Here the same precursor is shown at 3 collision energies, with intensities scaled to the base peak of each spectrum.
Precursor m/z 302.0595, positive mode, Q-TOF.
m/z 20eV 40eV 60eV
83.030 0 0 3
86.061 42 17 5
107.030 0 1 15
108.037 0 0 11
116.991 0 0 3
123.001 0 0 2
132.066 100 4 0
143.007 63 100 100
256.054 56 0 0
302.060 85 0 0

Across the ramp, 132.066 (C5H10NO3+) is the base peak at the low end and 143.007 (C7H5ClF+) at the high end.
1. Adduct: [M+H]+
2. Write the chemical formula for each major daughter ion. 256.054 C12H12ClFNO2+; 143.007 C7H5ClF+; 132.066 C5H10NO3+; 108.037 C7H5F+; 107.030 C7H4F+; 86.061 C4H8NO+
3. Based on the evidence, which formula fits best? C13H13ClFNO4
4. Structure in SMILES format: O=C(O)C1CN(C(=O)Cc2c(F)cccc2Cl)CCO1
5. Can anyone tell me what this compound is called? 4-[2-(2-chloro-6-fluorophenyl)acetyl]morpholine-2-carboxylic acid
